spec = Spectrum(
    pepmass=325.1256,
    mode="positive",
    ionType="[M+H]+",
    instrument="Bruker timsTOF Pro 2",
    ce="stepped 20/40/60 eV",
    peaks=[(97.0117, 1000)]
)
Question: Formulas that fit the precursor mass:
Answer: C13H17FN6OS (+4.5 ppm), C16H20O7 (-8.0 ppm), C8H17F5N6S (+8.5 ppm); 57 CHNOPSFCl formulas within 10 ppm
Question: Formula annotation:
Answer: C13H17FN6OS
Question: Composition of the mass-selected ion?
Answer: C13H18FN6OS+
Question: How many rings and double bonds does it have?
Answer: 8
Question: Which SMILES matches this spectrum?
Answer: c1ccc(CN2CC(F)CC2CNC(=O)Cn2cnnn2)s1
